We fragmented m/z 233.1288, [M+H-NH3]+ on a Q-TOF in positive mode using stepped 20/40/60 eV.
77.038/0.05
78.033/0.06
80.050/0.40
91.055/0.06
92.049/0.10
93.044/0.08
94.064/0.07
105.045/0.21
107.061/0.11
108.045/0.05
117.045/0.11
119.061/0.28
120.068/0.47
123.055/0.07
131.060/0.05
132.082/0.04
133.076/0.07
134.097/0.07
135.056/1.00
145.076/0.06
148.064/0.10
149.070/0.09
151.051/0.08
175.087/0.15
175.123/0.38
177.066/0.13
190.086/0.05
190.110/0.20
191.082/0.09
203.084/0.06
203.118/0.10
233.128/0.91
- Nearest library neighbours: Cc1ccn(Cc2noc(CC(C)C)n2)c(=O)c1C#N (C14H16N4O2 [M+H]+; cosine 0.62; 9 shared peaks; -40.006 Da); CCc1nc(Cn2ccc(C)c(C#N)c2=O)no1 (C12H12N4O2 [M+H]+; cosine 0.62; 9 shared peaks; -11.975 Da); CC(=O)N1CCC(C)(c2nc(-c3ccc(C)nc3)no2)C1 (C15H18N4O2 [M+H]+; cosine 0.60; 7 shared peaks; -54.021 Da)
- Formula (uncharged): C13H19N3O2
- Label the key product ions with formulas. 175.123 C11H15N2+, 135.056 C7H7N2O+, 120.068 C7H8N2+, 119.061 C7H7N2+, 80.050 C5H6N+
- What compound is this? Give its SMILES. c1nc(OC)c(C(N)=O)cc1NC(C)CC1CC1
- Name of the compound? 5-[(1-cyclopropylpropan-2-yl)amino]-2-methoxypyridine-3-carboxamide
